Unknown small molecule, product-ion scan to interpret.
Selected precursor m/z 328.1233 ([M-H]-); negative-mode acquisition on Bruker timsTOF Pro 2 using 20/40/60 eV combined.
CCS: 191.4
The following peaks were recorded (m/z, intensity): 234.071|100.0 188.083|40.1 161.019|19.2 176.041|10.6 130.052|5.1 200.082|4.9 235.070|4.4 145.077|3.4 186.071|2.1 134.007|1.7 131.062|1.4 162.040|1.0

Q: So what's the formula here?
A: C16H19N5OS
Q: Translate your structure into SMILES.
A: CSCc1nc2ccccc2n1CC(=O)NCc1nc[nH]c1C
